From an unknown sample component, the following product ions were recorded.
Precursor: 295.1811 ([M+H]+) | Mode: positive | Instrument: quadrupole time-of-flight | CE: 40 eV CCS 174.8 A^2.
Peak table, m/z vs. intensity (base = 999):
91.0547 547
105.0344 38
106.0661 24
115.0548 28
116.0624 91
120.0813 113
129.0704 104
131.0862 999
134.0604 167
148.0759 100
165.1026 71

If [M+H]+ is correct, the neutral compound is 295.1811 - 1.0073 = 294.1738 Da.
Candidates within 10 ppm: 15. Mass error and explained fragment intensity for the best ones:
C16H23FN2O2 -1.8 ppm, 100%
C19H22N2O +2.1 ppm, 100%
C12H19FN8 +7.3 ppm, 84%
C16H26N2OS -9.4 ppm, 100%
Coverage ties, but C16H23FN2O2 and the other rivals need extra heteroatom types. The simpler C19H22N2O is right (+2.1 ppm; RDBE 10).
So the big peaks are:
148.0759 C9H10NO+, loss of C10H13N
134.0604 C8H8NO+, loss of C11H15N
131.0862 C10H11+, loss of C9H12N2O
129.0704 C10H9+, loss of C9H14N2O
120.0813 C8H10N+, loss of C11H13NO
116.0624 C9H8+, loss of C10H15N2O
91.0547 C7H7+, loss of C12H16N2O; benzyl/tropylium
The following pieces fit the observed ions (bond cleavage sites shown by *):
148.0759 *Cc1ccc(C(=O)N(*)C)cc1
134.0604 *C(=O)c1ccc(CN)cc1
131.0862 *C1CCc2ccccc2C1
129.0704 *C1CCc2ccccc2C1
So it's c1cc(CN)ccc1C(=O)N(C)C1CCc2ccccc2C1, which fits C19H22N2O.
